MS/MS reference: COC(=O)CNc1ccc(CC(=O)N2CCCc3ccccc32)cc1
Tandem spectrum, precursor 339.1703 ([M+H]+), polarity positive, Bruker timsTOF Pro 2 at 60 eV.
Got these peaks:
90.046 (3, C7H6+), 91.055 (12, C7H7+), 106.066 (24, C7H8N+), 117.058 (7, C8H7N+), 118.066 (100, C8H8N+), 132.081 (3, C9H10N+), 146.060 (4, C9H8NO+), 178.086 (6, C10H12NO2+)
